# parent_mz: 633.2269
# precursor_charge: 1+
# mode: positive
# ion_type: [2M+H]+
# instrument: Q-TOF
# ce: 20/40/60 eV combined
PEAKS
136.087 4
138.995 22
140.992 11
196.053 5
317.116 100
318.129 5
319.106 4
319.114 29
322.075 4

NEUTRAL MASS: 316.1091
FORMULA: C16H17ClN4O
FRAGMENTS: 317.116 C16H18ClN4O+, 196.053 C10H11ClNO+, 138.995 C7H4ClO+
SMILES: O=C(c1ccccc1Cl)N1CCCN(c2cnccn2)CC1
